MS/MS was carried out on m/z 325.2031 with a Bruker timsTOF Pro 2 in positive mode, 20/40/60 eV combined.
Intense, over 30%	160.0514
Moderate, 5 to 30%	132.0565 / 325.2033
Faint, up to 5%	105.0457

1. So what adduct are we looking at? [M+H]+
2. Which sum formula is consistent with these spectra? C19H24N4O
3. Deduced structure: Cc1ccn2ncc(C(=O)N(CC3CC4C=CC3C4)C(C)C)c2n1
4. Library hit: N-({bicyclo[2.2.1]hept-5-en-2-yl}methyl)-5-methyl-N-(propan-2-yl)pyrazolo[1,5-a]pyrimidine-3-carboxamide
